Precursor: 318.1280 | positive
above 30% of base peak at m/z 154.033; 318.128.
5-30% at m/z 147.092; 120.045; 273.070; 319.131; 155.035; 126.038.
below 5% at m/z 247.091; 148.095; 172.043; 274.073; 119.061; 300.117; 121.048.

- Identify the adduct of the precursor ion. [M+H]+
- Possible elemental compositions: C15H24ClNO2S (-2.9 ppm), C16H19N3O2S (+2.9 ppm), C10H21F2N3O4S (-4.3 ppm), C12H19N3O7 (-5.0 ppm); 50 CHNOPSFCl formulas within 10 ppm
- Give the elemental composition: C16H19N3O2S
- Assign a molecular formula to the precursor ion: C16H20N3O2S+
- Identify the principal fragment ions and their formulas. 273.070 C14H13N2O2S+, 247.091 C13H15N2OS+, 154.033 C7H8NOS+, 147.092 C9H11N2+, 126.038 C6H8NS+, 120.045 C7H6NO+
- What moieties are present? amide; benzene ring; thiazole
- Enter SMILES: CCNC(=O)c1ccc(NC(=O)c2ncsc2C(C)C)cc1
- Identify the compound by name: N-[4-(ethylcarbamoyl)phenyl]-5-(propan-2-yl)-1,3-thiazole-4-carboxamide
- Which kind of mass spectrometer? Bruker timsTOF Pro 2
- Energy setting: 20 eV
- Collision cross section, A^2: 183.9
